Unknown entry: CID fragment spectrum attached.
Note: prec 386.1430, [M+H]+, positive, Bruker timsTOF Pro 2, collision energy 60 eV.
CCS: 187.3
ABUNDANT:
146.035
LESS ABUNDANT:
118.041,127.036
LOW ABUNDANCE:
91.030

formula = C19H17F2N5O2
groups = amide; lactam; benzene ring; pyrazole; pyrimidine; aryl fluoride
smiles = O=C(NC1CCCN(Cc2ccc(F)cc2F)C1=O)c1cnn2cccnc12
